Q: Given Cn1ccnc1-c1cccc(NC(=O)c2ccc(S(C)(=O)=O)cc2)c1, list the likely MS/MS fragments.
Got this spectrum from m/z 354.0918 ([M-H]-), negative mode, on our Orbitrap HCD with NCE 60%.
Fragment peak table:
41.9981 8 CNO- / 63.9619 37 O2S- / 78.9853 100 CH3O2S- / 139.9931 58 / 155.0166 88 C7H7O2S- / 170.0718 7 C10H8N3- / 198.0668 4 C11H8N3O- / 274.0978 10 C17H12N3O- / 275.1064 3 C17H13N3O-
